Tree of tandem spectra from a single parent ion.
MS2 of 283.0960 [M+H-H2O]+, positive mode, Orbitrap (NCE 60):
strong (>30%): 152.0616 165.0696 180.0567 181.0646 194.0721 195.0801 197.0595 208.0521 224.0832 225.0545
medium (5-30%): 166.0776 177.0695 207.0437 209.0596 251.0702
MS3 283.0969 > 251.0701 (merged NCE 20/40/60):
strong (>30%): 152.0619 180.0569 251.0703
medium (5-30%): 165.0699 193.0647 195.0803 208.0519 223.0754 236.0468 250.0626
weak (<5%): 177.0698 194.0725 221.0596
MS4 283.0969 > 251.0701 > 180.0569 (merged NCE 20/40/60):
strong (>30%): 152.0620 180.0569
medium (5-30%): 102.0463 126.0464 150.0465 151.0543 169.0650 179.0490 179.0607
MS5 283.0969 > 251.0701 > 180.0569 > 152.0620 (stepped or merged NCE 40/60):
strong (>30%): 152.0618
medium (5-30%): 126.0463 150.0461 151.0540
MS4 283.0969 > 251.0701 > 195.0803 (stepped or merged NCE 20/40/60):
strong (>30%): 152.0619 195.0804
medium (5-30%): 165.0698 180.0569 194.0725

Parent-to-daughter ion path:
C17H15O4+ -(CH4O)-> C16H11O3+ -(C2O2)-> C14H11O+
{"formula": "C17H16O5", "smiles": "COc1cccc(C(O)C2OC(=O)c3ccccc32)c1OC"}
